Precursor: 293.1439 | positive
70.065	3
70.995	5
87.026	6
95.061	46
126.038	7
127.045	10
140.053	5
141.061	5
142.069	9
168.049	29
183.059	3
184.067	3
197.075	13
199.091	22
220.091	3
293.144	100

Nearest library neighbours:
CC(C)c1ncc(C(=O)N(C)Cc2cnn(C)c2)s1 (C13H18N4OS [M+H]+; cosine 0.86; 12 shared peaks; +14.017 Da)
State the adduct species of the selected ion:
[M+H]+
Neutral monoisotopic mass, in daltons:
292.1358
Determine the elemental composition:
C14H20N4OS
Product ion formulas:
199.091 C9H15N2OS+, 197.075 C9H13N2OS+, 168.049 C8H10NOS+, 142.069 C7H12NS+, 140.053 C7H10NS+, 127.045 C6H9NS+, 126.038 C6H8NS+, 95.061 C5H7N2+
Number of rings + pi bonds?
7
Predicted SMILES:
c1(C)nc(C(C)C)sc1C(=O)N(C)Cc1cnn(C)c1
MS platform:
Bruker timsTOF Pro 2
Which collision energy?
20/40/60 eV combined
Collision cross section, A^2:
170.4
